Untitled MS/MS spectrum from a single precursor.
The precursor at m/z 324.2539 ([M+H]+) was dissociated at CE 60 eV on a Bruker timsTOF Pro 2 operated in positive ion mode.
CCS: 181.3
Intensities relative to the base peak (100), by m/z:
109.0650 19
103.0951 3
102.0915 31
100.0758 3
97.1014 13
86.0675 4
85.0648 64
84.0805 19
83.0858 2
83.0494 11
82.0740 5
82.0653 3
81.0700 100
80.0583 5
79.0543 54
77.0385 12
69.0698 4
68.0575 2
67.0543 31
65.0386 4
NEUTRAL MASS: 323.2460
PRECURSOR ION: C19H34NO3+
FRAGMENTS: 109.0650 C7H9O+; 102.0915 C5H12NO+; 97.1014 C7H13+; 85.0648 C5H9O+; 84.0805 C5H10N+; 81.0700 C6H9+; 79.0543 C6H7+; 67.0543 C5H7+
FORMULA: C19H33NO3
RDBE: 4
GROUPS: amide, alcohol
SMILES: CC1CCC(N(CC2CCCO2)C(=O)CC2(O)CCCC2)CC1
NAME: 2-(1-hydroxycyclopentyl)-N-(4-methylcyclohexyl)-N-[(oxolan-2-yl)methyl]acetamide
